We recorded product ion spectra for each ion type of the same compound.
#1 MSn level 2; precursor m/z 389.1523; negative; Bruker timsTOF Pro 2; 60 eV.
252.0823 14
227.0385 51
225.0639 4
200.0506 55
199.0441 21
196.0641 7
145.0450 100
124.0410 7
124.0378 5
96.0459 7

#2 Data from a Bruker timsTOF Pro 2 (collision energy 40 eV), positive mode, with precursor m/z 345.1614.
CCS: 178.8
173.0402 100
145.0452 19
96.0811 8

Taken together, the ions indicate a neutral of 344.1541 from 389.1523 as [M+HCOO]-, 344.1541 from 345.1614 as [M+H]+.
Question: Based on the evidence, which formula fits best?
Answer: C19H21FN2O3
Question: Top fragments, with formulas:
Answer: from the [M+HCOO]- precursor, 199.0441 C12H6FNO-, 145.0450 C10H6F-, 96.0459 C5H6NO-
Question: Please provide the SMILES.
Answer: CNC(=O)CC1(O)CCCN(C(=O)c2ccc(F)c3ccccc23)C1
